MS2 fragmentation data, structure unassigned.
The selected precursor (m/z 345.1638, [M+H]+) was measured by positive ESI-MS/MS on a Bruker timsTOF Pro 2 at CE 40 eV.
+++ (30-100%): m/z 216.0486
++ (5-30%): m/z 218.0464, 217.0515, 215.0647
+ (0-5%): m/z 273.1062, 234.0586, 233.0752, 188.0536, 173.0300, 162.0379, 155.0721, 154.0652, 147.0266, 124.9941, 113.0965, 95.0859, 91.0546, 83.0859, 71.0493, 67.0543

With [M+H]+ as the ion type, we get M = 345.1638 - 1.0073 = 344.1565.
Formula: C19H24N2O2S, +2.0 ppm, RDBE 9 (one of 64 candidates at 10 ppm).
Going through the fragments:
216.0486 C12H10NOS+, loss of C7H15NO
215.0647 C12H11N2S+, loss of C7H14O2
188.0536 C11H10NS+, loss of C8H15NO2
95.0859 C7H11+, loss of C12H14N2O2S
91.0546 C7H7+, loss of C12H18N2O2S; benzyl/tropylium
Conclusion: N-[1-(oxolan-3-yl)propyl]-2-(2-phenylethyl)-1,3-thiazole-4-carboxamide, C19H24N2O2S, CCC(NC(=O)c1csc(CCc2ccccc2)n1)C1CCOC1.
